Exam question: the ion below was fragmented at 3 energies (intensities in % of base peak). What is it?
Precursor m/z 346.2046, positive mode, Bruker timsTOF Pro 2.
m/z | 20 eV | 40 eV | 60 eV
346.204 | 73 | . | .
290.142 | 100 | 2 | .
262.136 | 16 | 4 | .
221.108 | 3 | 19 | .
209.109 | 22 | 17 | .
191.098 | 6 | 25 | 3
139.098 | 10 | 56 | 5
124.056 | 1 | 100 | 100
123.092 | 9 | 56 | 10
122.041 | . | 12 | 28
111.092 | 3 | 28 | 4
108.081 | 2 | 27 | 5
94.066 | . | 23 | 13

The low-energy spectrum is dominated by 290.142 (C14H17FN5O+), the high-energy spectrum by 124.056 (C7H7FN+).
ADDUCT	[M+H]+
FRAGMENTS	290.142 C14H17FN5O+; 221.108 C12H14FN2O+; 209.109 C11H14FN2O+; 191.098 C11H12FN2+; 139.098 C6H11N4+; 124.056 C7H7FN+; 123.092 C7H11N2+; 122.041 C7H5FN+
FORMULA	C18H24FN5O
NAME	3-{[(1-tert-butyl-1H-1,2,3-triazol-4-yl)methyl](methyl)amino}-1-(2-fluorophenyl)pyrrolidin-2-one
SMILES	c1(F)ccccc1N1CCC(N(C)Cc2cn(C(C)(C)C)nn2)C1=O
